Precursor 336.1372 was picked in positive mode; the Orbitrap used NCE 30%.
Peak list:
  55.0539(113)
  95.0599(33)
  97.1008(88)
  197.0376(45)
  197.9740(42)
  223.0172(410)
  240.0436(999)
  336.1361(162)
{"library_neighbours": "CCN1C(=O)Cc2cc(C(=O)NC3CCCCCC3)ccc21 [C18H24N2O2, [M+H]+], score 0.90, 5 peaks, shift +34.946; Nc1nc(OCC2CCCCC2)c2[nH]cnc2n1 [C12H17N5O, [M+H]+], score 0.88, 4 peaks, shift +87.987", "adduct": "[M+H]+", "candidate_formulas": "C12H25F3NO2PS (+1.1 ppm), C16H21N3O3S (-1.3 ppm), C11H24F2NO6P (-3.0 ppm), C18H22ClNO3 (+3.3 ppm), C12H24ClF2NO5 (-3.5 ppm); 31 CHNOPSFCl formulas within 5 ppm", "formula": "C16H21N3O3S", "fragments": "240.0436 C9H10N3O3S+, 223.0172 C9H7N2O3S+, 197.0376 C8H9N2O2S+, 97.1008 C7H13+, 55.0539 C4H7+", "smiles": "Cn1c(=O)c2cc(C(=O)NC3CCCCCC3)sc2n(C)c1=O"}
